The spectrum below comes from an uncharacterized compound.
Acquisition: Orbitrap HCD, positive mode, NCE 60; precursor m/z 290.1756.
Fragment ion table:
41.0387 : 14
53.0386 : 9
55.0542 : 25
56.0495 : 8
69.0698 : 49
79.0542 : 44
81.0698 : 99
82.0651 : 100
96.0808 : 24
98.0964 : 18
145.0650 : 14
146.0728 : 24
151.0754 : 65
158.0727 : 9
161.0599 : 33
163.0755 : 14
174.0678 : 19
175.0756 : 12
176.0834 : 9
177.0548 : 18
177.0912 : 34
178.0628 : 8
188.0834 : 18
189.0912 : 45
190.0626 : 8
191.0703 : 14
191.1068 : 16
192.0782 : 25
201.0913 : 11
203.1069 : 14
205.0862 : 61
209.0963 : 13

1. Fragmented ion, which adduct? [M+H]+
2. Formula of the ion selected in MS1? C17H24NO3+
3. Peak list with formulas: 205.0862 C12H13O3+, 151.0754 C9H11O2+, 82.0651 C5H8N+, 81.0698 C6H9+, 69.0698 C5H9+
4. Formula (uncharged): C17H23NO3
5. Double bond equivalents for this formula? 7
6. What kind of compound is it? Indanones
7. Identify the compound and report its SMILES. COc1cc2c(cc1OC)C(=O)C(CC1CCNCC1)C2
